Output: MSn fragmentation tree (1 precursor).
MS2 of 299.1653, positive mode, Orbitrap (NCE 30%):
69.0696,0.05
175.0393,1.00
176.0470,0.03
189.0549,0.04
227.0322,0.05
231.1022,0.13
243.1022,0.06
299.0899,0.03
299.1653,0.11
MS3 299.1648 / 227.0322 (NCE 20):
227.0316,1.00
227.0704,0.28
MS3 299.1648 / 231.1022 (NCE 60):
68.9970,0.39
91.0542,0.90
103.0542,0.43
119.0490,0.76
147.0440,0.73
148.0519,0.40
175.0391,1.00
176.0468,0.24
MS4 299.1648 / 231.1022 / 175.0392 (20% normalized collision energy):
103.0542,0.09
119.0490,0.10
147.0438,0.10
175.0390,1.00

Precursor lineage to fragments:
C19H23O3+, minus C5H8 gives C14H15O3+, minus C4H8 gives C10H7O3+
1. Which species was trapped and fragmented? [M+H]+
2. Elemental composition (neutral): C19H22O3
3. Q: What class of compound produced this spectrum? Terpene lactones
4. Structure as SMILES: c12ccc(=O)oc1cc(O)c(CC=C(C)CCC=C(C)C)c2
5. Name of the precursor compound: Ostruthin
6. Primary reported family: Apiaceae
